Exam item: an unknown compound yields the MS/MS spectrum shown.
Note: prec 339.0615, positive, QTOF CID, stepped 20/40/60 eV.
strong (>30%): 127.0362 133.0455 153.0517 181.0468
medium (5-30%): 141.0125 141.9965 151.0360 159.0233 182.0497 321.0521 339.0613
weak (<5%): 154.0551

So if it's [M+H]+, the molecule itself is 339.0615 - 1.0073 = 338.0542 Da.
Of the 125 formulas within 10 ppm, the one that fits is C15H12F2N2O3S (+1.6 ppm, RDBE 10).
Breaking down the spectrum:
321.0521 C15H11F2N2O2S+, loss of water (H2O)
181.0468 C10H7F2O+, loss of C5H6N2O2S
153.0517 C9H7F2+, loss of C6H6N2O3S
151.0360 C9H5F2+, loss of C6H8N2O3S
127.0362 C7H5F2+, loss of C8H8N2O3S
Rough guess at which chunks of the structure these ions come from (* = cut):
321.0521 *C(=O)c1csc(CNC(=O)C2CC2c2cc(F)ccc2F)n1
181.0468 *C(=O)C1CC1c1cc(F)ccc1F
153.0517 *C1CC1c1cc(F)ccc1F
151.0360 *C1CC1c1cc(F)ccc1F
The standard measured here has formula C15H12F2N2O3S and structure O=C(O)c1csc(CNC(=O)C2CC2c2cc(F)ccc2F)n1.
The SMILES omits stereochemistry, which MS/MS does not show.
